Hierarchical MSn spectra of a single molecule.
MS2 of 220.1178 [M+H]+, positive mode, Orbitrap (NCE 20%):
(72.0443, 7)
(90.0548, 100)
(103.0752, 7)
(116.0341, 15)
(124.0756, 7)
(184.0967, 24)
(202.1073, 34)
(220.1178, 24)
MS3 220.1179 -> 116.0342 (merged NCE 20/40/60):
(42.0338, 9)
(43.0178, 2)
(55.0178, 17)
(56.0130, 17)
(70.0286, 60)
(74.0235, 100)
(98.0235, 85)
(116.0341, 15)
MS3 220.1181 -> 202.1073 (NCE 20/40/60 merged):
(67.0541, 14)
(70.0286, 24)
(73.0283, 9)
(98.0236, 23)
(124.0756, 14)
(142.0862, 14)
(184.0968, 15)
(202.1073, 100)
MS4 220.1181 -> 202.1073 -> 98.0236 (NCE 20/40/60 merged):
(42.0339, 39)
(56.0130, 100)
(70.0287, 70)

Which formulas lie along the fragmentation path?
C9H18NO5+ -(C5H12O2)-> C4H6NO3+
C9H18NO5+ -(H2O)-> C9H16NO4+ -(C5H12O2)-> C4H4NO2+
Formula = C9H17NO5
Smiles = CC(C)(CO)C(O)C(=O)NCCC(=O)O
Name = pantothenic acid
